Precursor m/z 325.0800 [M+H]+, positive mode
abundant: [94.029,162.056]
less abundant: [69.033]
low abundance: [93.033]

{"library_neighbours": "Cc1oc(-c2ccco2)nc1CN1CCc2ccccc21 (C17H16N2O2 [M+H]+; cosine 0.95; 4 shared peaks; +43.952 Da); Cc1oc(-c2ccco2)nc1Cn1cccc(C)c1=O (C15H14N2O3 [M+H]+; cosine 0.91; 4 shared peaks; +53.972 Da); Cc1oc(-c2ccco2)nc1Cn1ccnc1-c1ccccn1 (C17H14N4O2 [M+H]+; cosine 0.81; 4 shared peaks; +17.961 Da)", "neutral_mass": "324.0722", "candidate_formulas": "C15H11F3N2O3 (+1.7 ppm), C18H10F2N2O2 (+5.2 ppm), C15H14ClF5 (+7.1 ppm), C13H11ClF2N6 (+7.9 ppm); 90 CHNOPSFCl formulas within 10 ppm", "formula": "C15H11F3N2O3", "smiles": "n1(Cc2nc(-c3ccco3)oc2C)cccc(C(F)(F)F)c1=O", "name": "1-{[2-(furan-2-yl)-5-methyl-1,3-oxazol-4-yl]methyl}-3-(trifluoromethyl)-1,2-dihydropyridin-2-one", "instrument": "Bruker timsTOF Pro 2", "collision_energy": "40 eV", "ccs": "166.1"}
